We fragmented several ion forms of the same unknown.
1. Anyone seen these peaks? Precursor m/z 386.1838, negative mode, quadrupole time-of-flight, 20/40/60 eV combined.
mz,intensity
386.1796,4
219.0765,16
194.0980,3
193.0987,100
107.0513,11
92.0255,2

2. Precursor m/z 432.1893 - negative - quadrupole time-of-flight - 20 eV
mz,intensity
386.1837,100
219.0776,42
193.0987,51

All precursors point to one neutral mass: 387.1911 from 386.1838 as [M-H]-, 387.1911 from 432.1893 as [M+HCOO]-.
Which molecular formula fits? C19H25N5O4. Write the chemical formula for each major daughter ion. from the [M+HCOO]- precursor, 386.1837 C19H24N5O4-, 219.0776 C11H11N2O3-, 193.0987 C10H13N2O2-. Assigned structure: c1ccc(OC)cc1C(=O)NCCNC(=O)Nc1cnn(CC2CCCO2)c1.
